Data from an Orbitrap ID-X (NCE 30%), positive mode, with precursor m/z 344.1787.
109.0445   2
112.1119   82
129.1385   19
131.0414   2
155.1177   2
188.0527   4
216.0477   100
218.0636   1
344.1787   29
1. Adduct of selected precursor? [M+H]+
2. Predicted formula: C19H25N3OS
3. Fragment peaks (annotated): 216.0477 C12H10NOS+; 188.0527 C11H10NS+; 129.1385 C7H17N2+; 112.1119 C7H14N+
4. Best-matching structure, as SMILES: Cc1ccc(-c2nc(CC(=O)NCC3CCN(C)CC3)cs2)cc1
